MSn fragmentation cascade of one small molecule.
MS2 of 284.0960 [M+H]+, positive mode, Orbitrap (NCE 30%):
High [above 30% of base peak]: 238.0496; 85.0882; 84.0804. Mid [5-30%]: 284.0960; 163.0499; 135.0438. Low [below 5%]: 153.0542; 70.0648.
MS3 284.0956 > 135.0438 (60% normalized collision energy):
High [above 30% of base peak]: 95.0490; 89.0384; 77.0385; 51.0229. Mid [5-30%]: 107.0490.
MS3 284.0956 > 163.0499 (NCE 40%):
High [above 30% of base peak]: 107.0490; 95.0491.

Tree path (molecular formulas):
C13H18NO4S+ -(C5H11NO2S)-> C8H7O2+
FORMULA: C13H17NO4S
SMILES: Cc1ccc(C(=O)O)cc1S(=O)(=O)N1CCCCC1
